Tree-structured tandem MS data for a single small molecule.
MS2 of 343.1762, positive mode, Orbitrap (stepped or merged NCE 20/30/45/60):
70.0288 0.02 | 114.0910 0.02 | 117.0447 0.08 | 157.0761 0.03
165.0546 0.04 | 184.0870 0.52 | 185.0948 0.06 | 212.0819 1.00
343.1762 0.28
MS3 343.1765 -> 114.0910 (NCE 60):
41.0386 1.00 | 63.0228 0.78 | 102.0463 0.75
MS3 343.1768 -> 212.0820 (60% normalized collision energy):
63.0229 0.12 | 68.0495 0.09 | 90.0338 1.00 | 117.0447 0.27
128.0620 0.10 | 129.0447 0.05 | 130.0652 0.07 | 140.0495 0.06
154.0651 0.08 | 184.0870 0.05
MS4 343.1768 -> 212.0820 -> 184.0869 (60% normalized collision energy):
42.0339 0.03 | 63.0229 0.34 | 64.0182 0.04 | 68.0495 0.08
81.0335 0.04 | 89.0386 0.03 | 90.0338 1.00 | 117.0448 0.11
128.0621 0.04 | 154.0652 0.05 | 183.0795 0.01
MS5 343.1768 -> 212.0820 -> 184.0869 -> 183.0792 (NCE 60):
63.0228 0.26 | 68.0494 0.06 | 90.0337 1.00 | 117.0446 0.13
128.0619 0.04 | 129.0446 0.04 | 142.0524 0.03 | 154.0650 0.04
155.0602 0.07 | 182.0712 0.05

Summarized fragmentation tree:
C18H23N4O3+ -(C12H11N3O2)-> C6H12NO+
C18H23N4O3+ -(C6H13NO2)-> C12H10N3O+ -(CO)-> C11H10N3+ -(H)-> C11H9N3+
Which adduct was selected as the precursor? [M+H]+. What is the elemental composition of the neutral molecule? C18H22N4O3. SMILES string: O=C(c1ccc(-c2n[nH]c(C3CC3)n2)cc1)N1CCOCC1CCO.
